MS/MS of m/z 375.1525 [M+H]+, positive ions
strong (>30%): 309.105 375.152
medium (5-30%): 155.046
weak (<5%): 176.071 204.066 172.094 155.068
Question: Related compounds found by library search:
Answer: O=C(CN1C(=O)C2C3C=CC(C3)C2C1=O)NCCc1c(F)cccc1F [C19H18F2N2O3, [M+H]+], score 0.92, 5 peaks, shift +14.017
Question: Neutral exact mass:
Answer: 374.1442
Question: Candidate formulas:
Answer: C20H20F2N2O3 (+2.7 ppm), C15H21ClF2N6O (+5.0 ppm), C13H17F3N8O2 (+6.9 ppm); 104 CHNOPSFCl formulas within 10 ppm
Question: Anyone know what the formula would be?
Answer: C20H20F2N2O3
Question: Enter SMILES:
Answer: CC(Cc1c(F)cccc1F)NC(=O)CN1C(=O)C2C3C=CC(C3)C2C1=O
Question: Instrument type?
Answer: Bruker timsTOF Pro 2
Question: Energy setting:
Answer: 20 eV
Question: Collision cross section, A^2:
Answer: 181.8
